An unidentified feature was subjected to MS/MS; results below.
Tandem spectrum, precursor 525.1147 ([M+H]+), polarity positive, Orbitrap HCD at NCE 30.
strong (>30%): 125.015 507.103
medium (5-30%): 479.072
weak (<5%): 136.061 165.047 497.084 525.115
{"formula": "C23H20ClF3N4O5", "smiles": "Cn1c(=O)n(CCCO)c(=O)c2c1nc(Oc1cccc(OC(F)(F)F)c1)n2Cc1ccc(Cl)cc1"}
